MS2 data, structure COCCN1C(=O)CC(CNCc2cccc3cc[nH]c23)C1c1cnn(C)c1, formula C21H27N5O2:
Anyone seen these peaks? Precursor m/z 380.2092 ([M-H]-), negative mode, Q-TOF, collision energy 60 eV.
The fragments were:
82.030,3 C4H4NO-; 90.036,2 C6H4N-; 116.050,50 C8H6N-; 121.077,4 C7H9N2-; 129.058,100 C9H7N-; 130.066,46 C9H8N-; 141.045,23; 143.063,4 C9H7N2-; 145.077,65 C9H9N2-; 157.078,20 C10H9N2-; 169.097,2 C8H13N2O2-
